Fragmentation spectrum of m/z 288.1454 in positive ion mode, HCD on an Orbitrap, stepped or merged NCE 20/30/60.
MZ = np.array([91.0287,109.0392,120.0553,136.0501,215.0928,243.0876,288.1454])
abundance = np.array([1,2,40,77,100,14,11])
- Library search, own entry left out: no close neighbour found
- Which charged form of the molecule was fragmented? [M+H]+
- What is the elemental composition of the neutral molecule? C14H17N5O2
- PRECURSOR_FORMULA: C14H18N5O2+
- MS2 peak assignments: 243.0876 C12H11N4O2+, 215.0928 C11H11N4O+, 120.0553 C6H6N3+
- RDBE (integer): 9
- Tentative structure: n1ccn2ccnc(C(=O)N3CCCC3C(=O)N(C)C)c12
